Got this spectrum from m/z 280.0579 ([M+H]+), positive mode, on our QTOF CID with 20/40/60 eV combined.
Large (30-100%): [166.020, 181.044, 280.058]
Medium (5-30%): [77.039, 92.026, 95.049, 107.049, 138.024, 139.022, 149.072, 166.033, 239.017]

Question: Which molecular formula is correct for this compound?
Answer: C12H13N3OS2
Question: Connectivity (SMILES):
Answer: C=CCSc1nnc(Nc2cccc(OC)c2)s1
